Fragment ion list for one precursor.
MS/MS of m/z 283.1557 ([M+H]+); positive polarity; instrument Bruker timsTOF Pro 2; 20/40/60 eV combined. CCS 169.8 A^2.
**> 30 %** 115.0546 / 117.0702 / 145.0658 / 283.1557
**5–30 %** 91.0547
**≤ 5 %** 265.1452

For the [M+H]+ case the neutral comes to 283.1557 - 1.0073 = 282.1484 Da.
Of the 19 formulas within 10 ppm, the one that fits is C16H18N4O (+1.3 ppm, RDBE 10).
Main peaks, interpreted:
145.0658 C10H9O+, loss of C6H10N4
117.0702 C9H9+, loss of C7H10N4O
115.0546 C9H7+, loss of C7H12N4O
91.0547 C7H7+, loss of C9H12N4O; benzyl/tropylium
Rough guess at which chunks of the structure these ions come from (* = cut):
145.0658 *C(=O)c1ccc2c(c1)CCC2
117.0702 *c1ccc2c(c1)CCC2
115.0546 *c1ccc2c(c1)CCC2
The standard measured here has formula C16H18N4O and structure Cc1nnc(NC(=O)c2ccc3c(c2)CCC3)n1C1CC1.
Be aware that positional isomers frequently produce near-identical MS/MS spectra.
